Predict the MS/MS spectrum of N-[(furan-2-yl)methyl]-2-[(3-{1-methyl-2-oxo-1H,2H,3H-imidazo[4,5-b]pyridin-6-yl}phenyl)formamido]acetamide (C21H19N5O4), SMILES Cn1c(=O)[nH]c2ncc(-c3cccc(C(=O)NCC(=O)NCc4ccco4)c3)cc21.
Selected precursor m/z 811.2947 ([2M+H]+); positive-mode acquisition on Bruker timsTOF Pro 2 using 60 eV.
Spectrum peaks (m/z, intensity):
strong (>30%): 309.0981 [C16H13N4O3+] 281.1046 [C15H13N4O2+] 252.0759 [C14H10N3O2+] 81.0332 [C5H5O+]
weak (<5%): 253.0856 98.0590 [C5H8NO+]
